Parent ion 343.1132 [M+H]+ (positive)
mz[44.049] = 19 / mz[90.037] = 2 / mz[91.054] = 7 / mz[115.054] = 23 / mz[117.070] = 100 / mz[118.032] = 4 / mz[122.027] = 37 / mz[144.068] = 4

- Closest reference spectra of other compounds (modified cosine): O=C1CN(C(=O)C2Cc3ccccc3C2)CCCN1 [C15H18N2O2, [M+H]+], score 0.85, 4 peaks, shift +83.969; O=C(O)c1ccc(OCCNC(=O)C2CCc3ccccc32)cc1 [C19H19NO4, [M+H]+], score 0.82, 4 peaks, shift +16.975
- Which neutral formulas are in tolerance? C15H17ClF2N4O (+0.1 ppm), C7H19Cl2F3N8 (-0.8 ppm), C15H19FN2O4S (+2.8 ppm), C13H21F3N2OS2 (+3.5 ppm), C15H22N2O3S2 (-3.7 ppm); 42 CHNOPSFCl formulas within 5 ppm
- what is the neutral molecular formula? C15H22N2O3S2
- Fragment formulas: 122.027 C3H8NO2S+, 117.070 C9H9+, 115.054 C9H7+
- SMILES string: N1(C(=O)CN(C)S(C)(=O)=O)CCSC(c2ccccc2)CC1
- MS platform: Orbitrap ID-X
- Collision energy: NCE 60%
